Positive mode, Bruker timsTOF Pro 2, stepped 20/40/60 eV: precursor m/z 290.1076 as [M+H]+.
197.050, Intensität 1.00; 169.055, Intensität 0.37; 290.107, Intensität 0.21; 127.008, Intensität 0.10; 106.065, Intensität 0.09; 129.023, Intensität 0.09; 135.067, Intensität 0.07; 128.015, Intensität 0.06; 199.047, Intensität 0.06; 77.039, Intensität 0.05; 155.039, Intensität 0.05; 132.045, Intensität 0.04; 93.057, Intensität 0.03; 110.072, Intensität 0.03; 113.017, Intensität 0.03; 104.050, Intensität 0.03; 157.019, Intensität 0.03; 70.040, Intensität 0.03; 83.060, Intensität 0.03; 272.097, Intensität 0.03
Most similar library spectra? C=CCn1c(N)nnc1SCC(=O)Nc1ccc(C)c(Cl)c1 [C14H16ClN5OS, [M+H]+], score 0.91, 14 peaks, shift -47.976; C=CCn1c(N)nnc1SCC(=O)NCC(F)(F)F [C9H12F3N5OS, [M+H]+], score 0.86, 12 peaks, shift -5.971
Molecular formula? C13H15N5OS
Diagnostic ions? 77.039 = phenyl
Canonical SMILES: C=CCn1c(N)nnc1SCC(=O)Nc1ccccc1
